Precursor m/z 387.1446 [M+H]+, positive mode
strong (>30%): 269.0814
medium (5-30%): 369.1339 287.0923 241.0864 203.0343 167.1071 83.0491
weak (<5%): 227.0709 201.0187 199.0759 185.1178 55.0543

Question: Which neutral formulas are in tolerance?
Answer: C14H22N6O5S (+0.2 ppm), C21H22O7 (+2.0 ppm), C10H21F2N8O4P (-4.7 ppm); 63 CHNOPSFCl formulas within 5 ppm
Question: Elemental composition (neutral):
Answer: C21H22O7
Question: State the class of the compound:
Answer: Furanocoumarins
Question: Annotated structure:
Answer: CC=C(C)C(=O)OC(C)(C)C(O)COc1c2occc2cc2ccc(=O)oc12
Question: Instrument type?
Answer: Orbitrap ID-X
Question: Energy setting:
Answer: NCE 15
